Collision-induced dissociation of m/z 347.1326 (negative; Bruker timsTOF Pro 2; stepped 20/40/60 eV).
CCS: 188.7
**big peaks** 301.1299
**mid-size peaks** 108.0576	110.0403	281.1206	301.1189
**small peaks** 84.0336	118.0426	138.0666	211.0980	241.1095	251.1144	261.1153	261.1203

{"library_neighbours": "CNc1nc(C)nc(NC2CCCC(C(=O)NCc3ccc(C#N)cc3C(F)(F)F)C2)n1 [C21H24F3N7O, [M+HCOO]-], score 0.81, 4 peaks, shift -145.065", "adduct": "[M+HCOO]-", "candidate_formulas": "C13H17F3N4O (-3.5 ppm), C9H23ClN4O5 (-4.3 ppm), C12H25Cl2FN2O (+5.3 ppm), C11H19FN6OS (+6.3 ppm); 36 CHNOPSFCl formulas within 10 ppm", "formula": "C13H17F3N4O", "fragments": "301.1299 C13H16F3N4O-, 281.1206 C13H15F2N4O-, 110.0403 C6H5FN-", "neutral_losses": "CH2O2 (formic acid from the adduct) to 301.1299", "smiles": "Cc1cc(NCC23CNCC2(C(F)(F)F)C3)nc(CO)n1"}
